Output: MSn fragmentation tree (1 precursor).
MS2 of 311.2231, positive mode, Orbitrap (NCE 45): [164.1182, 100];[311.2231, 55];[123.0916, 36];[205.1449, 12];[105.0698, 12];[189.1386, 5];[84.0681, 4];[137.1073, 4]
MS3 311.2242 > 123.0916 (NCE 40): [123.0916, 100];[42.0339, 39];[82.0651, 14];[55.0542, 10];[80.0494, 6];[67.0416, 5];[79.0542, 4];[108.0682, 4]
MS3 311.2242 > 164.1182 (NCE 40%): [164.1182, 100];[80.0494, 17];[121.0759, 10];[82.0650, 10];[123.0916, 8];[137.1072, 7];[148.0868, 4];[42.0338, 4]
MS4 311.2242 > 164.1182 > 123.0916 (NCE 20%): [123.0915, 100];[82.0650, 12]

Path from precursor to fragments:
C19H27N4+ -(C12H16N2)-> C7H11N2+
C19H27N4+ -(C10H13N)-> C9H14N3+ -(C2H3N)-> C7H11N2+
ADDUCT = [M+H]+
FORMULA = C19H26N4
SMILES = Cc1nc(C)c(C)c(N2CCN(CCc3ccccc3)CC2)n1
